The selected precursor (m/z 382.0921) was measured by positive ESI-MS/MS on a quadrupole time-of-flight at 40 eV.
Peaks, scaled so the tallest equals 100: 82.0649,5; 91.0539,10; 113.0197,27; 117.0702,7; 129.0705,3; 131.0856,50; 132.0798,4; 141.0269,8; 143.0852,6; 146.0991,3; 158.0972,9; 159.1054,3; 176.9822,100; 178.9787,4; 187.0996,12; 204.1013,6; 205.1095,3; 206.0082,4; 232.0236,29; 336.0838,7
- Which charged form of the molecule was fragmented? [M+H]+
- Best-fit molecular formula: C18H17F2NO4S
- Candidate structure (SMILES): O=C(O)C1(c2ccccc2)CCN(S(=O)(=O)c2ccc(F)c(F)c2)CC1
